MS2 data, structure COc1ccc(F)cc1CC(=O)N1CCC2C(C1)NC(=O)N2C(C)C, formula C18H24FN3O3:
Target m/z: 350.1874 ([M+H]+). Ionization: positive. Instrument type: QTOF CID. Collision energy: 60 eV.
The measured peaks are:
70.0649:5[C4H8N+] 82.0653:14[C5H8N+] 83.0290:13[C5H4F+] 89.0383:2[C7H5+] 91.0543:2[C7H7+] 96.0447:6[C5H6NO+] 109.0451:100[C7H6F+] 111.0599:7[C7H8F+] 125.0711:36[C6H9N2O+] 139.0558:22[C8H8FO+] 142.0978:10[C6H12N3O+]
